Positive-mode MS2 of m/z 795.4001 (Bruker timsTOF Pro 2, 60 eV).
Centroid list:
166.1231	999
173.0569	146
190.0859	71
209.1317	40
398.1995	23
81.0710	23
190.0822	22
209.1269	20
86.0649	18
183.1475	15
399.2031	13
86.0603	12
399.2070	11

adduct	[2M+H]+
formula	C20H26F3N3O2
smiles	c1ccc(CNC(=O)NC2CCCC(N3CCCC3=O)C2)c(CC(F)(F)F)c1
